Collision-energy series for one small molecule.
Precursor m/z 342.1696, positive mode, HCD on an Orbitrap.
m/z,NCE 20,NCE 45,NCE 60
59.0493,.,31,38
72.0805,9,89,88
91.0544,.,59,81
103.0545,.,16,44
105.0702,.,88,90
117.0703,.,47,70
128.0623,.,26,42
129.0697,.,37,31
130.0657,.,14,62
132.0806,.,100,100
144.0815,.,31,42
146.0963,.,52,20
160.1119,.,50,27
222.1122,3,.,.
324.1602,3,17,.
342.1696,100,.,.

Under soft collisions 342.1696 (C20H24NO4+) leads; under hard collisions 132.0806 (C9H10N+) leads.
ADDUCT	[M+H]+
FRAGMENTS	324.1602 C20H22NO3+; 160.1119 C11H14N+; 146.0963 C10H12N+; 144.0815 C10H10N+; 132.0806 C9H10N+; 130.0657 C9H8N+; 129.0697 C10H9+; 128.0623 C10H8+
FORMULA	C20H23NO4
SMILES	CC1CN(CCOc2cccc(C(=O)O)c2)CC(c2ccccc2)O1
